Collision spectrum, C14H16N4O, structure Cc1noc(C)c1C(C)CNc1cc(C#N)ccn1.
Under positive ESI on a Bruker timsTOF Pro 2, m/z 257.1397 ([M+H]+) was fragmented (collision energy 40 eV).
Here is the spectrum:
77.039; 16
80.050; 42
81.058; 50
94.066; 23
95.073; 28
96.081; 100
132.056; 28
138.092; 15
Ion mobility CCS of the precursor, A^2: 159.9
